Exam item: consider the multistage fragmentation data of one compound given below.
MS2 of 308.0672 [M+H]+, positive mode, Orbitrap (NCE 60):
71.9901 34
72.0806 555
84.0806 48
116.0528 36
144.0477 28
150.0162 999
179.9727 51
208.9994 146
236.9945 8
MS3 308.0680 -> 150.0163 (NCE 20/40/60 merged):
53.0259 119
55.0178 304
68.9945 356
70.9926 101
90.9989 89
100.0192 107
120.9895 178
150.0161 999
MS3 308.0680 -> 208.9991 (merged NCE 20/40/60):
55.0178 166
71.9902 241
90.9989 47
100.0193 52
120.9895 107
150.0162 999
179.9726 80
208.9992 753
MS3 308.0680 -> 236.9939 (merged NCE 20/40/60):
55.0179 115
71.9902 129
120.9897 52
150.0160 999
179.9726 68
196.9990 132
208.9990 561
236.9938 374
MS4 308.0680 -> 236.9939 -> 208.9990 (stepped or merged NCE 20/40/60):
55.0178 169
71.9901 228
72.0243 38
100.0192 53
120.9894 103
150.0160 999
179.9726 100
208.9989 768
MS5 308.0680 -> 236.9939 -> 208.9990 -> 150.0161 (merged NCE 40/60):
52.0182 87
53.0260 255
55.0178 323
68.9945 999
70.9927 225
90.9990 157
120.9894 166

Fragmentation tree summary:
C11H13F3N3O2S+ -(C5H9NO)-> C6H4F3N2OS+
C11H13F3N3O2S+ -(C4H9N)-> C7H4F3N2O2S+ -(CO)-> C6H4F3N2OS+ -(CHNS)-> C5H3F3NO+
{"formula": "C11H12F3N3O2S", "smiles": "O=C(CSc1nc(=O)cc(C(F)(F)F)[nH]1)N1CCCC1"}
